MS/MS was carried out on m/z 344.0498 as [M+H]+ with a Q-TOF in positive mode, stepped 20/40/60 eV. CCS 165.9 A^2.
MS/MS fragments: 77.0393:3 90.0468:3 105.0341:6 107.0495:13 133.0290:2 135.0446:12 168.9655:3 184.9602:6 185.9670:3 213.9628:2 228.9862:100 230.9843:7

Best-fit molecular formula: C14H18BrNO4. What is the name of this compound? 1-[(2-bromo-3,4-dimethoxyphenyl)methyl]pyrrolidine-2-carboxylic acid. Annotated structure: c1(OC)c(OC)ccc(CN2CCCC2C(=O)O)c1Br.
